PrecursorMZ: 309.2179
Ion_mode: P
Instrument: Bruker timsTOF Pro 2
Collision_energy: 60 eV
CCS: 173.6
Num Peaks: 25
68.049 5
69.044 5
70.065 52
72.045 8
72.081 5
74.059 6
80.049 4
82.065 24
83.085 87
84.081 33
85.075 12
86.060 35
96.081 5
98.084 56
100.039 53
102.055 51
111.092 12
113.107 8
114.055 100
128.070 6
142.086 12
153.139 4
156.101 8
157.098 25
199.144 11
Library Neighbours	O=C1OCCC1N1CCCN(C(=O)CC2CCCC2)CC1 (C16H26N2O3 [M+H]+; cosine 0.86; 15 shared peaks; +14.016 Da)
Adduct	[M+H]+
Formula	C17H28N2O3
Fragments	114.055 C5H8NO2+; 100.039 C4H6NO2+; 98.084 C5H10N2+; 83.085 C6H11+; 70.065 C4H8N+
Groups	lactone, amide, tertiary amine
Smiles	CC1CC(N2CCCN(C(=O)CC3CCCC3)CC2)C(=O)O1
